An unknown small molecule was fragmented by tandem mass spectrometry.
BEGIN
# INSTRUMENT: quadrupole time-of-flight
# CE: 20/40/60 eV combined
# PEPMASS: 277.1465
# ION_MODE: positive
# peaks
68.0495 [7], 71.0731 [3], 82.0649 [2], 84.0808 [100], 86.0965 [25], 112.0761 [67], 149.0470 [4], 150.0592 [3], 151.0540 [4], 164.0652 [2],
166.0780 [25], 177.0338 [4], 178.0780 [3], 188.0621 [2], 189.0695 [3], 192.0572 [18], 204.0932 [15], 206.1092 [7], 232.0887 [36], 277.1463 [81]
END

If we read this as [M+H]+, the neutral should be 277.1465 - 1.0073 = 276.1392 Da.
Candidates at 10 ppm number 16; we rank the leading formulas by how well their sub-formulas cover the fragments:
C14H17FN4O +2.1 ppm, 97%
C9H20N6O2S +8.6 ppm, 81%
C17H16N4 +6.3 ppm, 77%
C11H18F2N4O2 -2.0 ppm, 74%
The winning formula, C14H17FN4O, shows a +2.1 ppm deviation and RDBE 8.
Interpretation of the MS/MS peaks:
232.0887 C12H11FN3O+, loss of dimethylamine or ethylamine (C2H7N)
206.1092 C11H13FN3+, loss of C3H5NO
204.0932 C11H11FN3+, loss of C3H7NO
192.0572 C9H7FN3O+, loss of C5H11N
166.0780 C8H9FN3+, loss of C6H9NO
112.0761 C6H10NO+, loss of C8H8FN3
86.0965 C5H12N+, loss of C9H6FN3O
84.0808 C5H10N+, loss of C9H8FN3O
68.0495 C4H6N+, loss of C10H12FN3O
Likely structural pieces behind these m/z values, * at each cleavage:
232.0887 *C1(C(=O)Nc2nc3cc(F)ccc3n2C)CC1
192.0572 *C(=O)Nc1nc2cc(F)ccc2n1C
166.0780 *Nc1nc2cc(F)ccc2n1C
112.0761 *C(=O)C1(N(C)C)CC1
Best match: 1-(dimethylamino)-N-(5-fluoro-1-methyl-1H-1,3-benzodiazol-2-yl)cyclopropane-1-carboxamide (C14H17FN4O), SMILES C1CC1(C(=O)Nc1nc2cc(F)ccc2n1C)N(C)C
